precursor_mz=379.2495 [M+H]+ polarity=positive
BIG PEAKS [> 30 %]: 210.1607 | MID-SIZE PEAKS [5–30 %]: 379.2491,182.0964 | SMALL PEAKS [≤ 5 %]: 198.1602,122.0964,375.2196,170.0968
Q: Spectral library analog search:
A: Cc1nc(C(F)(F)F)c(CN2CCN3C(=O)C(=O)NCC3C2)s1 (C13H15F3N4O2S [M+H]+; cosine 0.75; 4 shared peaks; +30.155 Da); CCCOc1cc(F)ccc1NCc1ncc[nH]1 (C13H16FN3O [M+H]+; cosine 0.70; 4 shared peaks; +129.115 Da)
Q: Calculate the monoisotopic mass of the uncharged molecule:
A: 378.2420
Q: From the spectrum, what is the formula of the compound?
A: C23H30N4O
Q: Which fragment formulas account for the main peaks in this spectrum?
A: 210.1607 C11H20N3O+; 198.1602 C10H20N3O+; 182.0964 C13H12N+
Q: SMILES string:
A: C1CN(C2CC2)CCC1NC(=O)CN1CC=C(c2c[nH]c3ccccc23)CC1
Q: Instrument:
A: Bruker timsTOF Pro 2
Q: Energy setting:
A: 20 eV
Q: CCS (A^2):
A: 206.1
